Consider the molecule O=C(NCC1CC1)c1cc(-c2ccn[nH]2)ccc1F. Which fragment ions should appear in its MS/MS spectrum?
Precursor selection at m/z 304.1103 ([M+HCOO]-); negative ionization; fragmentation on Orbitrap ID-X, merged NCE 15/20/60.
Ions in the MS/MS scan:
M/Z:
44.9979 141.0453 161.0519 258.1044
INTENSITY:
576 845 270 999
assignment:
- [C9H5N2-] [C9H6FN2-] [C14H13FN3O-]
